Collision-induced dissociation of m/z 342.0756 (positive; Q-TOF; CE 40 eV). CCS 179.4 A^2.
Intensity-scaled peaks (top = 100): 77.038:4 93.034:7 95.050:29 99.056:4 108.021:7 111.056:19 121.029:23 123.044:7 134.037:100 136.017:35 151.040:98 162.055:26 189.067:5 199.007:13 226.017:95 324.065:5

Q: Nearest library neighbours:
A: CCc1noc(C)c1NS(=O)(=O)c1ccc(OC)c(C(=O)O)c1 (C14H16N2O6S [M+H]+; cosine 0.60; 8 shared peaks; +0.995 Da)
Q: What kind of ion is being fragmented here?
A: [M+H]+
Q: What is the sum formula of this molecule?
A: C13H15N3O6S
Q: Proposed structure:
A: COc1cc(S(=O)(=O)NCCc2nc(C)no2)ccc1C(=O)O
